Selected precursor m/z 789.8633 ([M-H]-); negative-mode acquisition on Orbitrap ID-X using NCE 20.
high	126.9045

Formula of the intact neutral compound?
C18H24I3N3O8
Precursor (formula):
C18H23I3N3O8-
Which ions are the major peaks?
126.9045 I-
Marker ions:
126.9045 = iodide
Contained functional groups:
amide; alcohol; methoxy; benzene ring
Can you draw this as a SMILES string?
COCC(=O)Nc1c(I)c(C(=O)NCC(O)CO)c(I)c(C(=O)N(C)CC(O)CO)c1I
Known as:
iopromide
